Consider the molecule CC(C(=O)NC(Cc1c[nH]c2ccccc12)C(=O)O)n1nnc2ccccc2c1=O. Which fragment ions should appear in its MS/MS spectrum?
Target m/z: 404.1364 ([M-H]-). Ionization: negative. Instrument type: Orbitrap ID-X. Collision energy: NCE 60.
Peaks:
m/z: 41.9980 Int.: 35.9
m/z: 72.0084 Int.: 7.2
m/z: 90.0341 Int.: 9.4
m/z: 116.0496 Int.: 38.4
m/z: 118.0289 Int.: 8.7
m/z: 128.0495 Int.: 22.1
m/z: 130.0652 Int.: 100.0
m/z: 131.0366 Int.: 34.7
m/z: 142.0651 Int.: 35.4
m/z: 146.0348 Int.: 10.4
m/z: 146.0600 Int.: 9.1
m/z: 157.0759 Int.: 42.1
